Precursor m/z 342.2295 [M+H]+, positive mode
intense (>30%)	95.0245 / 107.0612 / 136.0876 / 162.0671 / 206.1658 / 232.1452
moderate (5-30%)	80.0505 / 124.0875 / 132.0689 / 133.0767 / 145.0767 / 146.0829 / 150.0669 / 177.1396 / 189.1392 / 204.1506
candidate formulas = C19H27N5O (+1.9 ppm), C13H29F2N5O3 (-4.8 ppm), C14H33FN3O3P (-6.3 ppm), C16H33F2NO2S (+6.5 ppm), C19H32FNOS (+9.8 ppm); 18 CHNOPSFCl formulas within 10 ppm
formula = C19H27N5O
precursor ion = C19H28N5O+
fragments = 232.1452 C13H18N3O+; 206.1658 C12H20N3+; 189.1392 C12H17N2+; 162.0671 C8H8N3O+; 136.0876 C7H10N3+; 124.0875 C6H10N3+; 107.0612 C6H7N2+; 95.0245 C4H3N2O+
groups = amide, pyridine, pyrazole
smiles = CC(C)n1nccc1C(=O)NCc1ccnc(N2CCCCCC2)c1
instrument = Bruker timsTOF Pro 2
collision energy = 60 eV
ccs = 189.2
